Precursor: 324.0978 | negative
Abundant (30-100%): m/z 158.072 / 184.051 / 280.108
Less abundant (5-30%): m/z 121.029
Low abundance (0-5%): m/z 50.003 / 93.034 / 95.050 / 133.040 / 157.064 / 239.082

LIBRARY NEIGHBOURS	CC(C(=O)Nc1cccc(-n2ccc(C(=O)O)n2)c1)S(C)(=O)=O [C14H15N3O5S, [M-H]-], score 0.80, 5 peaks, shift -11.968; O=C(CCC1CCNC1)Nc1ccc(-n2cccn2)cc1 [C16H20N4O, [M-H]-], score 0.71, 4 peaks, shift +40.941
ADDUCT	[M-H]-
NEUTRAL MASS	325.1063
CANDIDATE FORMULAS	C9H20Cl2F3N5 (+0.9 ppm), C13H19F3NO3P (-1.2 ppm), C17H18ClF2NO (+1.8 ppm), C7H16ClF4N7O (+3.0 ppm), C17H15N3O4 (-3.6 ppm); 27 CHNOPSFCl formulas within 5 ppm
FORMULA	C17H15N3O4
PRECURSOR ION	C17H14N3O4-
FRAGMENTS	280.108 C16H14N3O2-, 184.051 C10H6N3O-, 158.072 C9H8N3-
NEUTRAL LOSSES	CO2 (carbon dioxide) to 280.108
SMILES	Cc1ccc(CC(=O)Nc2cccc(-n3ccc(C(=O)O)n3)c2)o1
INSTRUMENT	Orbitrap ID-X
COLLISION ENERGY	NCE 30
